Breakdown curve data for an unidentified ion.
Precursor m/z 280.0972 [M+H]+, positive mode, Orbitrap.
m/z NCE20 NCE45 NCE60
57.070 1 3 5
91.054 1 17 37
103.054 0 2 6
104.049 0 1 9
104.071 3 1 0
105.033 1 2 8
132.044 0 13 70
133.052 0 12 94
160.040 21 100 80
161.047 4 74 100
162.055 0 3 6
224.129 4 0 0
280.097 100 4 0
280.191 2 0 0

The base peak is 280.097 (C17H14NO3+) when the collision energy is low and 161.047 (C9H7NO2+) when it is high.
Q: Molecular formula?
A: C17H13NO3
Q: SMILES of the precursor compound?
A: O=C(COc1cccc2c(=O)[nH]ccc12)c1ccccc1
